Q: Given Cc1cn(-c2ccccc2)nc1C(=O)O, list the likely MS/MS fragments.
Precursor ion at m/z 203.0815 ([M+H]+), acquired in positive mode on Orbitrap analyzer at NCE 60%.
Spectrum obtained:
MZ  rel. int.  ion
77.0385  247  C6H5+
95.0491  999
103.0542  291
104.0495  451
117.0573  377
128.0495  389  C9H6N+
130.0652  484
142.0527  727  C9H6N2+
